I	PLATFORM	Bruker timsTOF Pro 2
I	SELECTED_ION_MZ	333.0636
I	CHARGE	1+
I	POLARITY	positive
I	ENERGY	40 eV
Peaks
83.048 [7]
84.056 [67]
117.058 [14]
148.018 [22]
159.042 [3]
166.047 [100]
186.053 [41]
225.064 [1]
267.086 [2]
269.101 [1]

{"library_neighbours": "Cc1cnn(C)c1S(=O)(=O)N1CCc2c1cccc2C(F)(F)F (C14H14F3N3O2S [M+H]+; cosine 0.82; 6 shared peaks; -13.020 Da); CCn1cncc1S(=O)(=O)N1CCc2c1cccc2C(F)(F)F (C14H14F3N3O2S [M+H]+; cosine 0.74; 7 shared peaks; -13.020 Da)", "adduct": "[M+H]+", "neutral_mass": "332.0555", "formula": "C12H11F3N4O2S", "precursor_ion": "C12H12F3N4O2S+", "rdbe": "8", "smiles": "c1cc2c(c(C(F)(F)F)c1)CCN2S(=O)(=O)c1cnnn1C"}
